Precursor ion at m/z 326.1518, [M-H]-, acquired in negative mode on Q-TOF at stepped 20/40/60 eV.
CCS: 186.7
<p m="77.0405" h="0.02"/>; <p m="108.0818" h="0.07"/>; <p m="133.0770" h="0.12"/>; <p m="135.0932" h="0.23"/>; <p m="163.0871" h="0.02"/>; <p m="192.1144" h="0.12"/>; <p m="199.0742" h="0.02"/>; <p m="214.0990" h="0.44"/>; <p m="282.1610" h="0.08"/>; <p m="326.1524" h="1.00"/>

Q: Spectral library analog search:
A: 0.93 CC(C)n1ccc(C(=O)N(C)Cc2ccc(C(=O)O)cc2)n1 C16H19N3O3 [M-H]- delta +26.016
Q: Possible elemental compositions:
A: C18H21N3O3 (+2.4 ppm), C16H23F2N3S (+3.1 ppm), C14H27ClFNO4 (-6.7 ppm); 37 CHNOPSFCl formulas within 10 ppm
Q: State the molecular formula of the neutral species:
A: C18H21N3O3
Q: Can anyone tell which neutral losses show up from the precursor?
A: CO2 (carbon dioxide) to 282.1610
Q: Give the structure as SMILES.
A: CN(Cc1ccc(C(=O)O)cc1)C(=O)c1ccn(C2CCCC2)n1
